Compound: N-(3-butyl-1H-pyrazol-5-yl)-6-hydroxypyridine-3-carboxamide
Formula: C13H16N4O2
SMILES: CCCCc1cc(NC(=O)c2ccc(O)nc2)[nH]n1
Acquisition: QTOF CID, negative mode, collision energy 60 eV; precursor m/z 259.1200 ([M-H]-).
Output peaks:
#Ion m/z;rel. int.
93.0217;3
94.0306;28
119.0248;8
121.0281;100
134.0356;17
135.0197;2
162.0682;2
164.0827;22
